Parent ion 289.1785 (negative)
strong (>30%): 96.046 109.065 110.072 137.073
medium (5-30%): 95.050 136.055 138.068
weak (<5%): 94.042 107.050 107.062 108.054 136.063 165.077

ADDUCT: [M-H]-
NEUTRAL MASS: 290.1855
FORMULA: C14H22N6O
PRECURSOR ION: C14H21N6O-
FRAGMENTS: 165.077 C7H9N4O-, 138.068 C6H8N3O-, 137.073 C7H9N2O-, 110.072 C5H8N3-, 107.062 C6H7N2-, 96.046 C5H6NO-, 94.042 C4H4N3-
SMILES: [nH]1nc(CN2CCOCC2c2c(C)n[nH]c2C)nc1CC
NAME: 3-(3,5-dimethyl-1H-pyrazol-4-yl)-4-[(5-ethyl-1H-1,2,4-triazol-3-yl)methyl]morpholine
INSTRUMENT: Bruker timsTOF Pro 2
COLLISION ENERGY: 40 eV
CCS: 172.2
